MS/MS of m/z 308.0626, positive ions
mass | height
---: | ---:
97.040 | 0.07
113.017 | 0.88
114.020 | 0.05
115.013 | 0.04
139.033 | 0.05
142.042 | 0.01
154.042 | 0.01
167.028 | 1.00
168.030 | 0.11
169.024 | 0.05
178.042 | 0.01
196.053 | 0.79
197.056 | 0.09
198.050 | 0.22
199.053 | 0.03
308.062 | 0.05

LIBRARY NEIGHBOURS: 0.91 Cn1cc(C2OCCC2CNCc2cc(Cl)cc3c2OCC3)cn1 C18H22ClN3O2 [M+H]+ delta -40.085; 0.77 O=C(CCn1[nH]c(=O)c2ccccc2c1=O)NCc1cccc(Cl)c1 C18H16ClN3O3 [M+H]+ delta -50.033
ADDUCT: [M+H]+
CANDIDATE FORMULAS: C14H14ClN3OS (+2.3 ppm), C12H7F6N3 (+3.0 ppm), C10H20Cl2FNO2S (-7.4 ppm); 65 CHNOPSFCl formulas within 10 ppm
FORMULA: C14H14ClN3OS
SMILES: c1(NC(=O)CCSc2ncccn2)ccc(C)c(Cl)c1
INSTRUMENT: Bruker timsTOF Pro 2
COLLISION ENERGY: 20 eV
CCS: 171.8
